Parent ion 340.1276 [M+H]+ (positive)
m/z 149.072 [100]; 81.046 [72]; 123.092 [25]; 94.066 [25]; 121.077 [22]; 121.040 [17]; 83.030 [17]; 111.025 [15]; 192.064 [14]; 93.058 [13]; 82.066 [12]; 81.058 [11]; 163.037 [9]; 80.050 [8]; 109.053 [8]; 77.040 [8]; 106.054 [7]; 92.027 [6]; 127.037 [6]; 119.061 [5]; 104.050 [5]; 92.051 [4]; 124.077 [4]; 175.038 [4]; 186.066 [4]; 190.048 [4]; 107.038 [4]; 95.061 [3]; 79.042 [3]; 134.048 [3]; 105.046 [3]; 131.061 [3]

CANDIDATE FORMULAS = C11H19F6N3S (-0.2 ppm), C16H16F3N3O2 (+2.5 ppm), C18H17N3O4 (-4.7 ppm), C22H14FN3 (+9.3 ppm); 64 CHNOPSFCl formulas within 10 ppm
FORMULA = C16H16F3N3O2
PRECURSOR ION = C16H17F3N3O2+
GROUPS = amide, benzene ring, pyrazole, trifluoromethyl
SMILES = O=C(Nc1cccc(OCC(F)(F)F)c1)c1cnn2c1CCCC2
INSTRUMENT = Bruker timsTOF Pro 2
COLLISION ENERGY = 60 eV
CCS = 173.6
